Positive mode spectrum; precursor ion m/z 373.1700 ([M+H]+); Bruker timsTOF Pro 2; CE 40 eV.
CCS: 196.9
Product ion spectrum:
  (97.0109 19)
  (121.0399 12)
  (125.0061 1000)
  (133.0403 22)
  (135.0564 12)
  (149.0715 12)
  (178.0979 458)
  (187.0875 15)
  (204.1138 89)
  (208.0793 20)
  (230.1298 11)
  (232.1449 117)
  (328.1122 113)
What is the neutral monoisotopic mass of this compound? 372.1620
m/z 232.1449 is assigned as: C13H18N3O+
Chemical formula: C19H24N4O2S
Sum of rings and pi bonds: 10
What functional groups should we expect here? amide, aniline nitrogen, pyridine, piperidine, thiophene
Any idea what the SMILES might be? C(C)NC(=O)c1ccc(N2CCC(NC(=O)c3ccc(C)s3)CC2)nc1
Proper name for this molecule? N-ethyl-6-[4-(5-methylthiophene-2-amido)piperidin-1-yl]pyridine-3-carboxamide
